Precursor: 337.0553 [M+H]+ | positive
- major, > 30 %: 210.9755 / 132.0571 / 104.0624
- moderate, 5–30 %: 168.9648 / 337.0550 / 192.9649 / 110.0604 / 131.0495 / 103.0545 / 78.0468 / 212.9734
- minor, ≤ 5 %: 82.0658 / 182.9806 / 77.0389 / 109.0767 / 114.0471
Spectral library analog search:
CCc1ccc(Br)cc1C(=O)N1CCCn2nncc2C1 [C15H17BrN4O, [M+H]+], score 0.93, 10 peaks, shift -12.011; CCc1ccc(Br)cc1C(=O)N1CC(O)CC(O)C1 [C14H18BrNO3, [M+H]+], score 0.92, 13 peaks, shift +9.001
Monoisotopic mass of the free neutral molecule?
336.0473
Identify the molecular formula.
C15H17BrN2O2
Major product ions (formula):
210.9755 C9H8BrO+; 192.9649 C9H6Br+; 168.9648 C7H6Br+; 132.0571 C9H8O+; 104.0624 C8H8+
Do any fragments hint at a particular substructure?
77.0389 = phenyl
What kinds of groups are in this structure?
amide, benzene ring, aryl bromide
Structure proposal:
CCc1nc(CNC(=O)c2cc(Br)ccc2CC)co1
Instrument:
Bruker timsTOF Pro 2
Collision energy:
stepped 20/40/60 eV
